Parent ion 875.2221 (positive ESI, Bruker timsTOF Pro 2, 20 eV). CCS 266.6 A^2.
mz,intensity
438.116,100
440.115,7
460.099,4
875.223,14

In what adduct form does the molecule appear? [2M+H]+
What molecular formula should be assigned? C19H23N3O5S2
